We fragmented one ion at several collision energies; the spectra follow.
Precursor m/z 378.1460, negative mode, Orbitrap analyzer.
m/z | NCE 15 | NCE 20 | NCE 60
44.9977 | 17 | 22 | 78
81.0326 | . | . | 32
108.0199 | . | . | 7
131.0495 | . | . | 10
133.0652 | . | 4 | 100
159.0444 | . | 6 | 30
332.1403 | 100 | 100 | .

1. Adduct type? [M+HCOO]-
2. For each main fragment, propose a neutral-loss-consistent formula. 332.1403 C20H18N3O2-; 81.0326 C3H3N3-
3. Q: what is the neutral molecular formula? C20H19N3O2
4. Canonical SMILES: O=C(Nc1cnn(Cc2ccccc2)c1)C1CCOc2ccccc21
